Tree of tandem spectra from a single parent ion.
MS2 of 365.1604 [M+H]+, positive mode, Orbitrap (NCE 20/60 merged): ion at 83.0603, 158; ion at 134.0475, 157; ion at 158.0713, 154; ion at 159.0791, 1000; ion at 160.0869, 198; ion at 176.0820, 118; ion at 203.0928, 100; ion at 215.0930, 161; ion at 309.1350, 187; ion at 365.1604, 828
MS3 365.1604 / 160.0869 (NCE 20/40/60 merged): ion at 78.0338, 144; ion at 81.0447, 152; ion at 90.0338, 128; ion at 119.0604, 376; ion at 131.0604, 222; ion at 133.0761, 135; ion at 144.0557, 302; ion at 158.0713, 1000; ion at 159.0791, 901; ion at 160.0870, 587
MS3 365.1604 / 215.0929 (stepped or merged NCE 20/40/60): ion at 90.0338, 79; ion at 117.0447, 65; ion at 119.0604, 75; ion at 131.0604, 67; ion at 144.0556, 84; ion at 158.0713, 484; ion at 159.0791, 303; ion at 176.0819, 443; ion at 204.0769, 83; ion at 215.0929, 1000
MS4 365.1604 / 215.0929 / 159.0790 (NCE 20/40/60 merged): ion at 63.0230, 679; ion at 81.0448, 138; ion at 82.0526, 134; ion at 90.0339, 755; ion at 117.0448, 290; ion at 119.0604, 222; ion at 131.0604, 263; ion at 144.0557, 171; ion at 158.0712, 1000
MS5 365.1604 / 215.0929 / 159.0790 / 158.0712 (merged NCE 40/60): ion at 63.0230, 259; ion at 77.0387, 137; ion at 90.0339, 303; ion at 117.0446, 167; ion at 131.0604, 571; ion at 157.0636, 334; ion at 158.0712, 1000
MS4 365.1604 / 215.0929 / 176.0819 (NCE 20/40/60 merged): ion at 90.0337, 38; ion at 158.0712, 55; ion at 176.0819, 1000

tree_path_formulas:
C20H21N4O3+, minus C11H11NO3 gives C9H10N3+
C20H21N4O3+, minus C9H10O2 gives C11H11N4O+, minus C2H2NO gives C9H9N3+, minus H gives C9H8N3+
C20H21N4O3+, minus C9H10O2 gives C11H11N4O+, minus C2HN gives C9H10N3O+
- What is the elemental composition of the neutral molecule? C20H20N4O3
- What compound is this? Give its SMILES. Cc1nccn1-c1ccnc(C(=O)NCCc2ccc3c(c2)OCCO3)c1
